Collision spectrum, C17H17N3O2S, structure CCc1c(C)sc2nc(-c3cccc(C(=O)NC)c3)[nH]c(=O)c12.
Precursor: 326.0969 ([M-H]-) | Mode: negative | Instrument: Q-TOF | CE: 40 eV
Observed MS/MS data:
m/z	relative abundance [%]	ion
253.0440	46	C14H9N2OS-
254.0517	100	C14H10N2OS-
269.0753	88	C15H13N2OS-
310.0657	47	C16H12N3O2S-
311.0732	53	C16H13N3O2S-
326.0974	64	C17H16N3O2S-
CCS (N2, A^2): 184.9
